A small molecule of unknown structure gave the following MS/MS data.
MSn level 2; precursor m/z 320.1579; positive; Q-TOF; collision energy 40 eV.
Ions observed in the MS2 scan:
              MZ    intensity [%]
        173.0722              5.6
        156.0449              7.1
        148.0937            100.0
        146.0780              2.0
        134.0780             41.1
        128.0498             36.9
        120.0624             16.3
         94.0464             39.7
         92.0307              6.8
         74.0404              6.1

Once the [M+H]+ adduct is accounted for, M = 320.1579 - 1.0073 = 319.1506 Da.
Tolerance 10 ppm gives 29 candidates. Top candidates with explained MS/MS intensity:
C9H21ClF3N7 +2.2 ppm, 85%
C17H19F2N3O +3.1 ppm, 98%
C7H17F4N9O +4.4 ppm, 84%
C9H23F2N5O3S +5.2 ppm, 82%
C12H19F6N3 +7.2 ppm, 81%
Of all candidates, C17H19F2N3O explains the product ions best (+3.1 ppm, RDBE 9).
Given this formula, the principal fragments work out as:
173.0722 C10H9N2O+, loss of C7H11F2N
156.0449 C10H6NO+, loss of C7H14F2N2
148.0937 C7H12F2N+, loss of C10H8N2O
134.0780 C6H10F2N+, loss of C11H10N2O
128.0498 C9H6N+, loss of C8H14F2N2O
120.0624 C5H8F2N+, loss of C12H12N2O
94.0464 C3H6F2N+, loss of C14H14N2O
92.0307 C3H4F2N+, loss of C14H16N2O
74.0404 C3H5FN+, loss of C14H15FN2O
Answer: C17H19F2N3O, O=C(NCC1CCCN1CC(F)F)c1ccc2ccccc2n1
